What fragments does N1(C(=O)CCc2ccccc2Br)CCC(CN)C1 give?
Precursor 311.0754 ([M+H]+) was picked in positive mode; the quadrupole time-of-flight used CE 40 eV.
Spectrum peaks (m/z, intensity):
tall [> 30 %]: [84.0817 [C5H10N+] 101.1083 [C5H13N2+] 104.0630 [C8H8+] 182.9815 [C8H8Br+]]
medium [5–30 %]: [103.0549 [C8H7+] 168.9660 [C7H6Br+]]
Collision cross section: 157.1
